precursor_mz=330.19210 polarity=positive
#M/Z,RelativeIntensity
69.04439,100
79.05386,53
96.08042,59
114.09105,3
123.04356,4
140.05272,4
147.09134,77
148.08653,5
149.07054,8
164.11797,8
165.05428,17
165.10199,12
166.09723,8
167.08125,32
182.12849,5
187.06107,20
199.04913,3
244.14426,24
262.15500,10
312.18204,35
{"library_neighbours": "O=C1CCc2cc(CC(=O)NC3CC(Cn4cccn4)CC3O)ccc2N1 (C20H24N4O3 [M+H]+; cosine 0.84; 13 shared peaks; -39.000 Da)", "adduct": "[M+H]+", "formula": "C17H23N5O2", "rdbe": "9", "smiles": "O=C(NC1CC(Cn2cccn2)CC1O)c1[nH]ncc1C1CCC1", "instrument": "Orbitrap ID-X", "collision_energy": "NCE 30"}
